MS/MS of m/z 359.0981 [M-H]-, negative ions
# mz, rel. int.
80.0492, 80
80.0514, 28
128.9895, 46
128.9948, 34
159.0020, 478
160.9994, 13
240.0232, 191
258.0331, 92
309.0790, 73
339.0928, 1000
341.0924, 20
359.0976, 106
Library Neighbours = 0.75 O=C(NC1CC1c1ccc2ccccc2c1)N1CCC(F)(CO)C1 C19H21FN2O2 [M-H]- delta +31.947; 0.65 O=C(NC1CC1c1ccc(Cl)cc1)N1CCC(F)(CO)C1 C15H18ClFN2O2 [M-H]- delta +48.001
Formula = C16H19ClF2N2O3
Precursor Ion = C16H18ClF2N2O3-
Fragments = 339.0928 C16H17ClFN2O3-; 240.0232 C11H8ClFNO2-; 159.0020 C7H5ClFO-
Neutral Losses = FH (hydrogen fluoride) to 339.0928
Groups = alcohol, urea, benzene ring, pyrrolidine, aryl fluoride, aryl chloride
Smiles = O=C(NC1CCOC1c1ccc(Cl)c(F)c1)N1CCC(F)(CO)C1
Name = rac-N-[(2R,3S)-2-(4-chloro-3-fluorophenyl)oxolan-3-yl]-3-fluoro-3-(hydroxymethyl)pyrrolidine-1-carboxamide
Instrument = Bruker timsTOF Pro 2
Collision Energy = 20 eV
Ccs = 178.9
